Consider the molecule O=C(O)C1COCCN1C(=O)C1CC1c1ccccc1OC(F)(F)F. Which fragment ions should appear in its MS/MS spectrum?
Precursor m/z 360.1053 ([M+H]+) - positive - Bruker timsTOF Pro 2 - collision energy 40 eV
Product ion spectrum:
<pre>
115.0551(100)
143.0500(79)
229.0475(55)
145.0453(30)
211.0368(27)
201.0522(27)
239.0437(18)
86.0613(11)
</pre>
CCS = 173.1
